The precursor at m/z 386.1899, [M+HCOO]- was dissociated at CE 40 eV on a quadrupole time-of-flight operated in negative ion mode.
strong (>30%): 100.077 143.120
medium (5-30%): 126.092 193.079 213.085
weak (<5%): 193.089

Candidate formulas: C17H25F2N3O2 (+0.6 ppm), C15H33ClNO3P (+8.9 ppm), C15H27N5O2S (+9.2 ppm); 31 CHNOPSFCl formulas within 10 ppm. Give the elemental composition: C17H25F2N3O2. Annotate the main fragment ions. 213.085 C10H11F2N2O-, 193.079 C10H10FN2O-, 143.120 C7H15N2O-, 126.092 C7H12NO-, 100.077 C5H10NO-. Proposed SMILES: CCC(NC(=O)NC(C)CC(=O)NC(C)C)c1cc(F)ccc1F.
